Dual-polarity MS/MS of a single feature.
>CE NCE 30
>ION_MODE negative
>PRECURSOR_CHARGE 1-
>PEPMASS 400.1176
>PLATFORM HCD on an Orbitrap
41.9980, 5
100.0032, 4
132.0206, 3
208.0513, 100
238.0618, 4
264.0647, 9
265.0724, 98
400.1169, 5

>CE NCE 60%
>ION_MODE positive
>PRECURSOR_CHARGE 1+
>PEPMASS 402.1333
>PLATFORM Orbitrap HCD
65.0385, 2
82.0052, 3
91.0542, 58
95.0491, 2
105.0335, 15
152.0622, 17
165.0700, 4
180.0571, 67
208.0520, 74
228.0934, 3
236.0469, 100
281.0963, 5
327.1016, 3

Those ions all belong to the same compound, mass 401.1249 from 400.1176 as [M-H]-; 401.1260 from 402.1333 as [M+H]+.
- State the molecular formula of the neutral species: C24H19NO5
- Fragmentation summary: from the [M-H]- precursor, 265.0724 C16H11NO3-; 264.0647 C16H10NO3-; 208.0513 C14H8O2-; 100.0032 C3H2NO3-; 41.9980 CNO-
- Any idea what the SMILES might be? O=C(O)CNC(=O)c1c(-c2ccccc2)oc2ccc(OCc3ccccc3)cc12
